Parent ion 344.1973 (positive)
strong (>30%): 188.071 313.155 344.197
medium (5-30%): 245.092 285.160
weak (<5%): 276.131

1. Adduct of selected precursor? [M+H]+
2. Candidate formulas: C12H25N9OS (-0.7 ppm), C19H25N3O3 (+1.3 ppm), C13H27F2N3O5 (-5.4 ppm), C19H25F4N (-6.7 ppm); 38 CHNOPSFCl formulas within 10 ppm
3. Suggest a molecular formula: C19H25N3O3
4. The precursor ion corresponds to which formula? C19H26N3O3+
5. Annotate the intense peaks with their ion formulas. 313.155 C18H21N2O3+; 285.160 C17H21N2O2+; 245.092 C13H13N2O3+; 188.071 C11H10NO2+
6. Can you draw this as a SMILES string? C=C(C)CCN(CC(=O)NC)C(=O)c1ccc2c(c1)CCC(=O)N2C
7. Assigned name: N-methyl-2-[1-(1-methyl-2-oxo-1,2,3,4-tetrahydroquinolin-6-yl)-N-(3-methylbut-3-en-1-yl)formamido]acetamide
8. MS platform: Bruker timsTOF Pro 2
9. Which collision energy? 20 eV
10. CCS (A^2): 187.4
